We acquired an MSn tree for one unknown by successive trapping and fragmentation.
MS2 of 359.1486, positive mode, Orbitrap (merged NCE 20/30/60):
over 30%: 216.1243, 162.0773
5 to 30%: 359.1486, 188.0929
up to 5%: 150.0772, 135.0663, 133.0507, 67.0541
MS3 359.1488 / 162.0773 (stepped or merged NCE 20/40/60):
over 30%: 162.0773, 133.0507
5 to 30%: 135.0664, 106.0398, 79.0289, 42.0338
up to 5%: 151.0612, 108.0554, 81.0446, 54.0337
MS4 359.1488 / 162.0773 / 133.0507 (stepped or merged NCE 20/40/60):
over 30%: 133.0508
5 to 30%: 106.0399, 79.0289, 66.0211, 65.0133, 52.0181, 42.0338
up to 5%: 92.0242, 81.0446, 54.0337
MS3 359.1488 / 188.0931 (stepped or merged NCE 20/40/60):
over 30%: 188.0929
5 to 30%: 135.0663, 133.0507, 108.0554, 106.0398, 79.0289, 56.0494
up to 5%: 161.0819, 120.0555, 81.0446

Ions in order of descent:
C16H20ClN8+, minus C9H12ClN3 gives C7H8N5+, minus CH3N gives C6H5N4+
C16H20ClN8+, minus C7H10ClN3 gives C9H10N5+
Question: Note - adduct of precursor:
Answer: [M+H]+
Question: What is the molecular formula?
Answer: C16H19ClN8
Question: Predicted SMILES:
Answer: CN(c1ncc(Cl)cn1)C1CCN(c2ncnc3c2ncn3C)CC1
